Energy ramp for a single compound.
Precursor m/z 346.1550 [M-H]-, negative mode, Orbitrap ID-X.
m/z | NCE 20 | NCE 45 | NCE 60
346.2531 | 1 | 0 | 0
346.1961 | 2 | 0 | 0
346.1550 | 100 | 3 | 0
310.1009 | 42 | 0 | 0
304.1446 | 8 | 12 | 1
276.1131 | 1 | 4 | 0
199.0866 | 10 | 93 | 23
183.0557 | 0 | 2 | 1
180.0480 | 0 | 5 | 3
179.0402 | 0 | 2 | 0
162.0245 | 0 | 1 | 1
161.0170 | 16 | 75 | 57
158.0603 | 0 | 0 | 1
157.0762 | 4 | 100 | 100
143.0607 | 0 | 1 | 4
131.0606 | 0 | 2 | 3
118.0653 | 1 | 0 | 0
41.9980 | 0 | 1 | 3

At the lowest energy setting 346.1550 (C21H20N3O2-) is the base peak; at the highest, 157.0762 (C10H9N2-) is.
1. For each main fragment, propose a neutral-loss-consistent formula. 304.1446 C19H18N3O-, 199.0866 C12H11N2O-, 157.0762 C10H9N2-
2. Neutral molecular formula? C21H21N3O2
3. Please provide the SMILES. CC(=O)Nc1cc(C(=O)NC(C)c2ccccc2)c2ccc(C)nc2c1
4. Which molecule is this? 7-ACETAMIDO-2-METHYL-N-(1-PHENYLETHYL)QUINOLINE-5-CARBOXAMIDE
